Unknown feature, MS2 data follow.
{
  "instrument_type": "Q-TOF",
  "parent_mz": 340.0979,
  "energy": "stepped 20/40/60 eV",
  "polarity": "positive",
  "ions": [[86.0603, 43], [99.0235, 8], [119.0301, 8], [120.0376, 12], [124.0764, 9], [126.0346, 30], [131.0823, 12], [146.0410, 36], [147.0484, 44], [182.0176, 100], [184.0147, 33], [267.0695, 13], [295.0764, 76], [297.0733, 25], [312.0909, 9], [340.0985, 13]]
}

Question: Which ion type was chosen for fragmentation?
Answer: [M+H]+
Question: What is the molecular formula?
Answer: C14H15ClFN5O2
Question: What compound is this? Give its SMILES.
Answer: C1COCC(C(N)=O)N1Cc1cn(-c2ccc(F)c(Cl)c2)nn1
